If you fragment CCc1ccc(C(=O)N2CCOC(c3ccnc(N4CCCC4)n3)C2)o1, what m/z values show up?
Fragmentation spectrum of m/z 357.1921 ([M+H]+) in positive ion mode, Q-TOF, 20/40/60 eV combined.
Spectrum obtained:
High (30-100%) | 123.045 [C7H7O2+],166.087 [C9H12NO2+],357.193 [C19H25N4O3+]
Mid (5-30%) | 150.067 [C7H8N3O+],190.098 [C10H12N3O+],192.114 [C10H14N3O+],261.136 [C13H17N4O2+]
Low (0-5%) | 108.056 [C5H6N3+]
